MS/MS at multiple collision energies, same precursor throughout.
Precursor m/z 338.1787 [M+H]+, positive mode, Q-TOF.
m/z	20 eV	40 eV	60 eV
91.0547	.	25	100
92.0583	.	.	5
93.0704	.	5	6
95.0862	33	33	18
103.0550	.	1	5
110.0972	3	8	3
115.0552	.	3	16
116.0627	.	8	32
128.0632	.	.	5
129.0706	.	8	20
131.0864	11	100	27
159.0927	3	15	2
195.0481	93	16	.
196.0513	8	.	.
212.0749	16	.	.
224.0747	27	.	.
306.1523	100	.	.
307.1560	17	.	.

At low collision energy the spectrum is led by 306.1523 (C17H24NO2S+); at high energy, 91.0547 (C7H7+) takes over.
1. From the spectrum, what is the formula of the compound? C18H27NO3S
2. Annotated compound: N-{[1-(2-methoxyethyl)cyclobutyl]methyl}-5,6,7,8-tetrahydronaphthalene-2-sulfonamide
3. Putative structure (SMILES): COCCC1(CNS(=O)(=O)c2ccc3c(c2)CCCC3)CCC1
